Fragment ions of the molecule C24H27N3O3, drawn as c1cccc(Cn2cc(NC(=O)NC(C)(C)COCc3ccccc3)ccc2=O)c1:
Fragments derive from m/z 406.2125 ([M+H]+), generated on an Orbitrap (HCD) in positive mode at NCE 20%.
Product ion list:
* 91.0541 (100)
* 180.1382 (24)
* 181.1011 (7)
* 201.1020 (55)
* 227.0814 (51)
* 244.1080 (7)
* 291.1493 (7)
* 406.2117 (77)
